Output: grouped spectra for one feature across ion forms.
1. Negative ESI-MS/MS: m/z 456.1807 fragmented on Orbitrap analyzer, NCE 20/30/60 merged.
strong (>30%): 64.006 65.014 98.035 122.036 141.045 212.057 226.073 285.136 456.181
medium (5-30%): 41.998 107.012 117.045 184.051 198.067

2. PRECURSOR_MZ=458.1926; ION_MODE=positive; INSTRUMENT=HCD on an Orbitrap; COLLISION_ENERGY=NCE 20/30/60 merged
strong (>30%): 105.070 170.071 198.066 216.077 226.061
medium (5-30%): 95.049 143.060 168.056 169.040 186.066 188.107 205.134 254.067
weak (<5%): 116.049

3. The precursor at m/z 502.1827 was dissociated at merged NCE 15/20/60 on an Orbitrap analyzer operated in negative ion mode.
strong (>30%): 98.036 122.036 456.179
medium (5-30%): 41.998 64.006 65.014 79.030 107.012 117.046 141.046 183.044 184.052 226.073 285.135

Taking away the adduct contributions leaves 457.1880 from 456.1807 as [M-H]-; 457.1853 from 458.1926 as [M+H]+; 457.1845 from 502.1827 as [M+HCOO]-.
Formula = C24H23N7O3
Fragments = from the [M+H]+ precursor, 205.134 C12H17N2O+; 188.107 C12H14NO+; 169.040 C10H5N2O+; 143.060 C9H7N2+; 105.070 C8H9+
Smiles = O=C(Cn1cnc2c(nnn2-c2ccccc2)c1=O)NCc1ccccc1CN1CCCC1=O
